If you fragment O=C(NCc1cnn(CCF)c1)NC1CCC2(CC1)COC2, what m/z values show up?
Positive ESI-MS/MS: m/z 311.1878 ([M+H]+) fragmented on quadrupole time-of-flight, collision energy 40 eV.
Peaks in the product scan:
+++ (> 30 %):
115.067	127.067
++ (5–30 %):
81.045	95.061	142.124	170.073
+ (≤ 5 %):
69.046	79.055
Collision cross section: 179.3
